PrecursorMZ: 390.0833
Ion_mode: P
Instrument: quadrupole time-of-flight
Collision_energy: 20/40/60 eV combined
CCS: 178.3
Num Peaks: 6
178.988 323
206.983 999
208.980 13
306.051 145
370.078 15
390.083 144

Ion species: [M+H]+
Which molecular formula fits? C16H15ClF3N3O3
Inferred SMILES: COC1CC(c2nc(C)no2)N(C(=O)c2ccc(Cl)cc2C(F)(F)F)C1
